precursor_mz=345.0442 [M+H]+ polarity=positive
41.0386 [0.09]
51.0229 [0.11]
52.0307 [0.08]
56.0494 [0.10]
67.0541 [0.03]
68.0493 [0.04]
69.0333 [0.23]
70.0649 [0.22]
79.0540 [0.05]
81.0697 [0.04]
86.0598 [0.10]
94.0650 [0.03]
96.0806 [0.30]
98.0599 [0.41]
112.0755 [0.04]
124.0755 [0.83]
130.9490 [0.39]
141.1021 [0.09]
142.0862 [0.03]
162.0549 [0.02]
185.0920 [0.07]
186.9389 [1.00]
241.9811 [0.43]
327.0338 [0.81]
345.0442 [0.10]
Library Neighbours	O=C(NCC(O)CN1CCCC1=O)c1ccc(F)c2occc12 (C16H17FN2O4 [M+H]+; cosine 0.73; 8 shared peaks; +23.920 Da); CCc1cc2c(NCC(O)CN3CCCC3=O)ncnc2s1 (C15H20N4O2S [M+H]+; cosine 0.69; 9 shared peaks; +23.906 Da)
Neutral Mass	344.0372
Formula	C13H17BrN2O4
Fragments	327.0338 C13H16BrN2O3+; 186.9389 C6H4BrO2+; 124.0755 C7H10NO+
Neutral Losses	H2O (water) to 327.0338
Diagnostic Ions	70.0649 = pyrrolinium (proline/pyrrolidine immonium)
Smiles	Cc1cc(C(=O)NCC(O)CN2CCCC2=O)oc1Br
Instrument	Orbitrap ID-X, MSn scans merged into one pseudo-MS2
Collision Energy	NCE 15/20/40/60 merged
